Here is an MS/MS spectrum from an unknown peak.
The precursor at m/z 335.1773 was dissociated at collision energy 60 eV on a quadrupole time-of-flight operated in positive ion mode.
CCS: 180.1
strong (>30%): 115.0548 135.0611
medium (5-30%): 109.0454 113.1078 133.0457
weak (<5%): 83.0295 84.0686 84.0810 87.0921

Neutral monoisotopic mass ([M+H]+): 335.1773 - 1.0073 = 334.1700 Da
Candidates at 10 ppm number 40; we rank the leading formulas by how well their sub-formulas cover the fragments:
C18H23FN2O3 +2.3 ppm, 100%
C16H20F2N6 -5.2 ppm, 100%
C23H23FO -9.8 ppm, 91%
Explained-intensity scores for C18H23FN2O3 and C16H20F2N6 are indistinguishable; the molecular formula is C18H23FN2O3 (+2.3 ppm, RDBE 8).
Going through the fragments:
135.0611 C9H8F+, loss of C9H16N2O3
133.0457 C9H6F+, loss of C9H18N2O3
115.0548 C9H7+, loss of C9H17FN2O3
113.1078 C6H13N2+, loss of C12H11FO3
109.0454 C7H6F+, loss of C11H18N2O3; fluorobenzyl
Conclusion: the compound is CC(CC(=O)O)N1CCN(C(=O)C2CCc3cc(F)ccc32)CC1, formula C18H23FN2O3.
